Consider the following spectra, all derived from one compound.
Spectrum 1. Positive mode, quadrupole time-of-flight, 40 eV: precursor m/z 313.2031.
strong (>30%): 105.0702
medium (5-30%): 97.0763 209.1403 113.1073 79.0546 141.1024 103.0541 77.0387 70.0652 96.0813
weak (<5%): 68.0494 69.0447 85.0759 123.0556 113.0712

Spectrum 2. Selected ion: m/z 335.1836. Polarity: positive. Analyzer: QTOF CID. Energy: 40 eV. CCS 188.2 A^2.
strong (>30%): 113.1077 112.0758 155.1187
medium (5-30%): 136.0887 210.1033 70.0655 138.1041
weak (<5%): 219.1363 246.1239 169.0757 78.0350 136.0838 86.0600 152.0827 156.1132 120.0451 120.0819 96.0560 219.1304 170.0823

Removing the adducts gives 312.1958 from 313.2031 as [M+H]+, 312.1944 from 335.1836 as [M+Na]+.
Neutral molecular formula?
C18H24N4O
Peak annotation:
from the [M+H]+ precursor, 209.1403 C10H17N4O+; 113.1073 C6H13N2+; 105.0702 C8H9+; 97.0763 C5H9N2+; 79.0546 C6H7+
Proposed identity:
2-(1H-imidazol-1-yl)-N-[1-(1-phenylethyl)pyrrolidin-3-yl]propanamide
Structure, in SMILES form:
CC(c1ccccc1)N1CCC(NC(=O)C(C)n2ccnc2)C1
